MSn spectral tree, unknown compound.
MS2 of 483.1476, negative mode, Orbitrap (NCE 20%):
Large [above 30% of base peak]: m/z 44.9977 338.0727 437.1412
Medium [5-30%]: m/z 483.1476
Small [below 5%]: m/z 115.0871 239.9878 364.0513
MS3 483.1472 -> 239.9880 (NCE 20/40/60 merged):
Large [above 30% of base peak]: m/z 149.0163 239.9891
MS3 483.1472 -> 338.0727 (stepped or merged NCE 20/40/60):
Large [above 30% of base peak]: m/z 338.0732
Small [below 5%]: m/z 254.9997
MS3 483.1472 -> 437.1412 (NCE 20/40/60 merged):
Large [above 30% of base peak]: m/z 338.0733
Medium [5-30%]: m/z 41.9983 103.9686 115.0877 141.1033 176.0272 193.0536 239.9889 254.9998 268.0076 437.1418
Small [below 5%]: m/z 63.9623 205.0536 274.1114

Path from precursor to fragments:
C21H28ClN4O5S- -(C6H11NO3)-> C15H17ClN3O2S-
C21H28ClN4O5S- -(CH2O2)-> C20H26ClN4O3S-
Identify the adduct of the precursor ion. [M+HCOO]-. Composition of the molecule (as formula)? C20H27ClN4O3S. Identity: 1-{1-[5-(4-CHLOROPHENYL)-4-METHYL-1,1-DIOXIDO-3-ISOTHIAZOLYL]-4-PIPERIDINYL}-3-(2-METHYL-2-PROPANYL)UREA. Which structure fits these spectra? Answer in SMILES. CC1=C(c2ccc(Cl)cc2)S(=O)(=O)N=C1N1CCC(NC(=O)NC(C)(C)C)CC1.
